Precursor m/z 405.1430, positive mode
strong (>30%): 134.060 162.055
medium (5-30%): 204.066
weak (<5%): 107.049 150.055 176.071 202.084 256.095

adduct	[M+H]+
formula	C21H19F3N2O3
name	4-{3-oxo-3-[6-(trifluoromethyl)-1,2,3,4-tetrahydroquinolin-1-yl]propyl}-3,4-dihydro-2H-1,4-benzoxazin-3-one
smiles	FC(F)(F)c1ccc2c(c1)CCCN2C(=O)CCN1C(=O)COc2ccccc21
instrument	Bruker timsTOF Pro 2
collision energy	40 eV
ccs	193.7
